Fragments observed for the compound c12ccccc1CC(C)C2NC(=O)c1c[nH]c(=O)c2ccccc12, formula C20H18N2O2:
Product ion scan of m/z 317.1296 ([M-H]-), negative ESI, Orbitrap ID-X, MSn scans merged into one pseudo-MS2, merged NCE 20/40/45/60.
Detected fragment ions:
strong (>30%): 144.0455 [C9H6NO-]
medium (5-30%): 41.9984 [CNO-] 116.0507 [C8H6N-] 317.1295 [C20H17N2O2-]
weak (<5%): 108.0567
